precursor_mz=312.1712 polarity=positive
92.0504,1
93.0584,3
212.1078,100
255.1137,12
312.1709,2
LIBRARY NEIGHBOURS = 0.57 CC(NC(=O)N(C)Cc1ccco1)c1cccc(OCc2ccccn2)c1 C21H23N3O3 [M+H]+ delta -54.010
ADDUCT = [M+H]+
NEUTRAL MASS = 311.1634
CANDIDATE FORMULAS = C11H21N9S (-0.4 ppm), C18H21N3O2 (+1.8 ppm), C12H23F2N3O4 (-5.6 ppm), C11H18FN9O (+6.7 ppm), C13H19F2N7 (-9.9 ppm); 26 CHNOPSFCl formulas within 10 ppm
FORMULA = C18H21N3O2
SMILES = C=CCNC(=O)NC(C)c1cccc(OCc2ccccn2)c1
NAME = 3-(prop-2-en-1-yl)-1-(1-{3-[(pyridin-2-yl)methoxy]phenyl}ethyl)urea
INSTRUMENT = Bruker timsTOF Pro 2
COLLISION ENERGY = 20 eV
CCS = 169.2
